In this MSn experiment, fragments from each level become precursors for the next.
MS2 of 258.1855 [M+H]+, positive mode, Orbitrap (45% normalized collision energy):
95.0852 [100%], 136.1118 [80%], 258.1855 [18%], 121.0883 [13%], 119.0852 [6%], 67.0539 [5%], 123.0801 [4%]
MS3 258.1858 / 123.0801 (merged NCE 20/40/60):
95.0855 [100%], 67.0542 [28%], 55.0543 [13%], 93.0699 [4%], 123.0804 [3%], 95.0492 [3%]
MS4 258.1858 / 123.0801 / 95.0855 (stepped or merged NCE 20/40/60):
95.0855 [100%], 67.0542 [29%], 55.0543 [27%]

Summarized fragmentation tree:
C17H24NO+, minus C9H13N gives C8H11O+, minus CO gives C7H11+
FORMULA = C17H23NO
SMILES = Cc1cc(C)c(NC(=O)C2CC3CCC2C3)c(C)c1
